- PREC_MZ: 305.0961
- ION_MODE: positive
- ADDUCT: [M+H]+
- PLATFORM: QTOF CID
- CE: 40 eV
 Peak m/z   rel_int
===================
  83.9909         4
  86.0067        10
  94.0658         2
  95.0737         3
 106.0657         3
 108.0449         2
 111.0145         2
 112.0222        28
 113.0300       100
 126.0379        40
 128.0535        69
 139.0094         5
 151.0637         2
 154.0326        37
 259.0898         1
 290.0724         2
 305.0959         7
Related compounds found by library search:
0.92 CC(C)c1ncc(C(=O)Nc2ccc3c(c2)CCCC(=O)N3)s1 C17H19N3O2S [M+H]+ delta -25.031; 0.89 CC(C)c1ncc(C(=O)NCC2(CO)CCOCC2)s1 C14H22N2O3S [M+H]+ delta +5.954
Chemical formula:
C15H16N2O3S
Can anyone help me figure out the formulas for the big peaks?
128.0535 C6H10NS+; 126.0379 C6H8NS+; 113.0300 C5H7NS+
Identified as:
2-{4-[2-(propan-2-yl)-1,3-thiazole-5-amido]phenyl}acetic acid
Resolved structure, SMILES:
CC(C)c1ncc(C(=O)Nc2ccc(CC(=O)O)cc2)s1
